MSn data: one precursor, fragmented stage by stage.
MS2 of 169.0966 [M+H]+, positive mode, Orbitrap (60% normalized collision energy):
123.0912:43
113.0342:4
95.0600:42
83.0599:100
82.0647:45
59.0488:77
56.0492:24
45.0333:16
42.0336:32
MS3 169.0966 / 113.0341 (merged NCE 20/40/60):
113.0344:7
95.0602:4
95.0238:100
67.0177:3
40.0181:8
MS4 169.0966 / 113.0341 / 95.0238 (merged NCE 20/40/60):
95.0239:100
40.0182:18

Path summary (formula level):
C8H13N2O2+, minus C4H8 gives C4H5N2O2+, minus H2O gives C4H3N2O+
Based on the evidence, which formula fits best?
C8H12N2O2
Proposed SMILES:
Cn1cc(C(C)(C)C(=O)O)cn1
